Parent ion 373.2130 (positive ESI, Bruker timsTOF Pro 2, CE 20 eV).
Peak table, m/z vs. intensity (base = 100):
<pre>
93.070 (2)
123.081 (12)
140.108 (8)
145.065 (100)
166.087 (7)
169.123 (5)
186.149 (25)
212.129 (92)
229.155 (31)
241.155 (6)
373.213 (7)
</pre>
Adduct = [M+H]+
Neutral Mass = 372.2049
Precursor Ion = C21H29N2O4+
Fragments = 229.155 C11H21N2O3+; 212.129 C11H18NO3+; 145.065 C10H9O+
Formula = C21H28N2O4
Rdbe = 9
Groups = urea, benzene ring, furan
Smiles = C(=O)(NCc1c(C)oc2ccccc12)NC1CC(OCC)C12CCOCC2
Name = 3-{3-ethoxy-7-oxaspiro[3.5]nonan-1-yl}-1-[(2-methyl-1-benzofuran-3-yl)methyl]urea
